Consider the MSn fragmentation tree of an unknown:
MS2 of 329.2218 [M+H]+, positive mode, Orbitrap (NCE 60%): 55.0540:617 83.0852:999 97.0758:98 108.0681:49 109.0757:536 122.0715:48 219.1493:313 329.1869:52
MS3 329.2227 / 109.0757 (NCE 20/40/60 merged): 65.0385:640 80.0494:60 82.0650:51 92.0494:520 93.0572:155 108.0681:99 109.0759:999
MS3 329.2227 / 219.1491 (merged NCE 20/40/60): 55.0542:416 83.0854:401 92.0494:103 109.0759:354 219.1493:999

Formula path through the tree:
C20H29N2O2+, minus C14H20O2 gives C6H9N2+
C20H29N2O2+, minus C7H10O gives C13H19N2O+
Elemental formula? C20H28N2O2
Top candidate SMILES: O=C(Nc1ccc(NC(=O)C2CCCCC2)cc1)C1CCCCC1
